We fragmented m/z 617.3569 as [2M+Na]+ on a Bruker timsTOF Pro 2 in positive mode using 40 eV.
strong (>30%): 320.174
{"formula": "C18H23N3O", "precursor_ion": "C36H46N6NaO2+", "fragments": "320.174 C18H23N3NaO+"}
